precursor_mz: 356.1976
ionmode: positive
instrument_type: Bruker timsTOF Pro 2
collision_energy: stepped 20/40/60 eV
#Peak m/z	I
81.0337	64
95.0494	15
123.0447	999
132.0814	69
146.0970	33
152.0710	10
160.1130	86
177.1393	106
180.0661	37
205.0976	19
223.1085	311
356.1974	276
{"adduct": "[M+H]+", "formula": "C20H25N3O3", "smiles": "Cc1cc(C(=O)NCC(=O)NCCN2CCCc3ccccc32)c(C)o1"}
